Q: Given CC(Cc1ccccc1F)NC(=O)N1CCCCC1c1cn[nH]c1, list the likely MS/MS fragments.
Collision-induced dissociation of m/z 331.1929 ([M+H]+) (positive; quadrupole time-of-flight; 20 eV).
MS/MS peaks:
331.1939; 18 (C18H24FN4O+) / 263.1561; 20 (C15H20FN2O+) / 154.1035; 3 (C9H13FN+) / 152.1189; 17 / 135.0923; 3 / 84.0812; 100 (C5H10N+)
